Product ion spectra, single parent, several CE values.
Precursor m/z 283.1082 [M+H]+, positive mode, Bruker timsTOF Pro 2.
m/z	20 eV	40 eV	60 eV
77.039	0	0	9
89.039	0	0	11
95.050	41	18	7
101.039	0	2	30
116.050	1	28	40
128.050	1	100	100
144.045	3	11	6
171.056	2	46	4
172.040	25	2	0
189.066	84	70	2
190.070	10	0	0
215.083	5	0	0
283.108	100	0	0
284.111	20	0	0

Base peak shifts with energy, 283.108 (C16H15N2O3+) first, then 128.050 (C9H6N+) at the top of the ramp.
{"fragments": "189.066 C10H9N2O2+, 172.040 C10H6NO2+, 171.056 C10H7N2O+, 144.045 C9H6NO+, 128.050 C9H6N+, 116.050 C8H6N+, 95.050 C6H7O+", "formula": "C16H14N2O3", "smiles": "CC(NC(=O)c1cc(O)nc2ccccc12)c1ccco1"}
